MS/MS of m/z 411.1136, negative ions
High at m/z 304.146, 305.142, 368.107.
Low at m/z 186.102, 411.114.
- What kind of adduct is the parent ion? [M-H]-
- Neutral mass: 412.1205
- Candidate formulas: C20H20N4O4S (+0.9 ppm), C22H21ClF4O (-2.0 ppm), C19H23F2N2O2PS (+5.5 ppm), C16H13F5N8 (+6.2 ppm), C16H22F2O10 (+6.7 ppm); 206 CHNOPSFCl formulas within 10 ppm
- What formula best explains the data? C20H20N4O4S
- Best-matching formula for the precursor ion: C20H19N4O4S-
- Annotated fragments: 368.107 C19H18N3O3S-, 186.102 C11H12N3-
- SMILES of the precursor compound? Cc1cc(C)n(-c2cccc(NC(=O)c3ccc(S(=O)(=O)CC(N)=O)cc3)c2)n1
- Which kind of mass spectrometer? Bruker timsTOF Pro 2
- CE: 20 eV
- Collision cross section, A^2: 224.7
